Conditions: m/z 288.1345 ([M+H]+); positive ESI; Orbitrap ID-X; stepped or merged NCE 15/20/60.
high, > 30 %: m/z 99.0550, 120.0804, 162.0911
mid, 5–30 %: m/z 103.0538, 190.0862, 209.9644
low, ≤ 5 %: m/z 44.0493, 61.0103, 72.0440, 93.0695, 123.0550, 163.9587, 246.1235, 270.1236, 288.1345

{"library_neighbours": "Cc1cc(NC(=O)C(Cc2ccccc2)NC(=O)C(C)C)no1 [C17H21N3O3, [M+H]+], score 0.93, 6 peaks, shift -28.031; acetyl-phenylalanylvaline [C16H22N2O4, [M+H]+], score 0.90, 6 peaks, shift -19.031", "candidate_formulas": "C7H19ClFN7O2 (-0.2 ppm), C15H17N3O3 (+0.8 ppm), C8H23ClN5O2P (-2.0 ppm), C9H23Cl2N5O (-2.6 ppm), C12H21ClF3NO (+2.9 ppm); 14 CHNOPSFCl formulas within 5 ppm", "formula": "C15H17N3O3", "fragments": "190.0862 C11H12NO2+; 162.0911 C10H12NO+; 120.0804 C8H10N+; 103.0538 C8H7+; 99.0550 C4H7N2O+", "smiles": "CC(=O)NC(Cc1ccccc1)C(=O)Nc1cc(C)on1"}
